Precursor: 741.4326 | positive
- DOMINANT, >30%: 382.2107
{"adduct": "[2M+Na]+", "formula": "C20H29N3O3", "fragments": "382.2107 C20H29N3NaO3+", "instrument": "Bruker timsTOF Pro 2", "collision_energy": "20 eV", "ccs": "272.7"}
